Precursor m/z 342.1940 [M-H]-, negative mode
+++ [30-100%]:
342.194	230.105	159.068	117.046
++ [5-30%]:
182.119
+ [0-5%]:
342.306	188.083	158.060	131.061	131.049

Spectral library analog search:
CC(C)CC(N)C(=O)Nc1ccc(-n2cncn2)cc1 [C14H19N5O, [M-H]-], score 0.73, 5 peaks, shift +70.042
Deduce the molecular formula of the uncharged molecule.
C18H25N5O2
Suggested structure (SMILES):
CC(NC(=O)CCC(C)(C)C)C(=O)Nc1ccc(-n2cncn2)cc1
What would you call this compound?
4,4-dimethyl-N-(1-{[4-(1H-1,2,4-triazol-1-yl)phenyl]carbamoyl}ethyl)pentanamide
Instrument:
Bruker timsTOF Pro 2
Collision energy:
stepped 20/40/60 eV
Collision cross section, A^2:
197.6
